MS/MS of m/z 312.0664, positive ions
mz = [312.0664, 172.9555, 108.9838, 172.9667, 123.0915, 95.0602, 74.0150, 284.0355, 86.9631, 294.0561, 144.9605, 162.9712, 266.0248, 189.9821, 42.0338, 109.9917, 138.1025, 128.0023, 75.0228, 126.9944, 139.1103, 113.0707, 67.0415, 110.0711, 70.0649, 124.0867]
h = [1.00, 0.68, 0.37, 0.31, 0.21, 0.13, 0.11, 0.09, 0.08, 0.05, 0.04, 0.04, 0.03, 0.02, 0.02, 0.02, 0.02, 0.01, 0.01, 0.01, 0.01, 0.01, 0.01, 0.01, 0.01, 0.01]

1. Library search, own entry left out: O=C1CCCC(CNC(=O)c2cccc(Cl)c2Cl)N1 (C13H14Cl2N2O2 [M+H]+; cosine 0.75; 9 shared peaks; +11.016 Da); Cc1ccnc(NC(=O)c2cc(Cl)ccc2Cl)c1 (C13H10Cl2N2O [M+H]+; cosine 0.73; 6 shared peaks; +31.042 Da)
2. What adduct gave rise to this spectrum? [M+H]+
3. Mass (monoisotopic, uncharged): 311.0592
4. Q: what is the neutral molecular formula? C14H15Cl2N3O
5. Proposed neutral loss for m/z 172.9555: C7H13N3
6. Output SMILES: C(C)n1nc(C)c(NC(=O)c2c(Cl)cccc2Cl)c1C
7. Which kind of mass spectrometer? Orbitrap ID-X, MSn scans merged into one pseudo-MS2
8. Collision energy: merged NCE 20/40/45/60
